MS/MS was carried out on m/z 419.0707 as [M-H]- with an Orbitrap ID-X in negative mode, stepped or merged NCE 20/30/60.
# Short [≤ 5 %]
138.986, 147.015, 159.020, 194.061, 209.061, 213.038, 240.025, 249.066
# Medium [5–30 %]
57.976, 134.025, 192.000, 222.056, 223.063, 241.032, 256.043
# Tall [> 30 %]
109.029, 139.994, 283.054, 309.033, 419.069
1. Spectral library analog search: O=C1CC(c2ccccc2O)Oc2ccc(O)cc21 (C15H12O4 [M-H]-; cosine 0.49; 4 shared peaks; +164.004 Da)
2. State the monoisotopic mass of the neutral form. 420.0780
3. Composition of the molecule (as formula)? C22H16N2O5S
4. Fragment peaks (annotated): 309.033 C16H9N2O3S-; 283.054 C15H11N2O2S-; 109.029 C6H5O2-
5. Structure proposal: c1cc(-c2nc(NC(=O)c3ccc(O)c(O)c3)sc2-c2ccccc2)cc(O)c1O
6. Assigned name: COH29
